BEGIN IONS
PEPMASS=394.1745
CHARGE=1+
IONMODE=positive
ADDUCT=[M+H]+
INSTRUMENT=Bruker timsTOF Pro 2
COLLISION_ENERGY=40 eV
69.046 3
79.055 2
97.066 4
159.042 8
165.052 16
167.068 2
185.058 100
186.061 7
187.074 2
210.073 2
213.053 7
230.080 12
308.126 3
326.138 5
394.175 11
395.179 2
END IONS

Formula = C20H22F3N3O2
Smiles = C(F)(F)(F)c1cccc(C2(C(=O)NC3CC(Cn4ccnc4)CC3O)CC2)c1
